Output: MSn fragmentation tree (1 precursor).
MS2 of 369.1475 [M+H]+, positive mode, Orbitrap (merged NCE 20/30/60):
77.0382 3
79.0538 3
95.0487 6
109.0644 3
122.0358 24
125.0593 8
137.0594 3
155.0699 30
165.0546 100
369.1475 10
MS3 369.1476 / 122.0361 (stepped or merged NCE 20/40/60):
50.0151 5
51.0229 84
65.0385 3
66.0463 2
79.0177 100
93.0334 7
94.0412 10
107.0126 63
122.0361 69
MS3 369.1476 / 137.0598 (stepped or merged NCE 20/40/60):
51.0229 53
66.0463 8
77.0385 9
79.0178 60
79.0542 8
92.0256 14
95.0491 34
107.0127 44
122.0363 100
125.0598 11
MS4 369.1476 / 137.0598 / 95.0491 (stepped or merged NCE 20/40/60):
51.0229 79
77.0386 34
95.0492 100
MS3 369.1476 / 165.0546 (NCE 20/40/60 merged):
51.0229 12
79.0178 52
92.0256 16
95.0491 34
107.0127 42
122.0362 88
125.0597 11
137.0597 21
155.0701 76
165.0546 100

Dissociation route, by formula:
C17H25N2O5S+, minus C10H19N2O3S gives C7H6O2+
C17H25N2O5S+, minus C9H16N2O3S gives C8H9O2+, minus C2H2O gives C6H7O+
C17H25N2O5S+, minus C8H16N2O2S gives C9H9O3+
- What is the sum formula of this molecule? C17H24N2O5S
- In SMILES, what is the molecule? O=S1(=O)CCC(N2CCN(C(=O)c3cc(OC)cc(OC)c3)CC2)C1
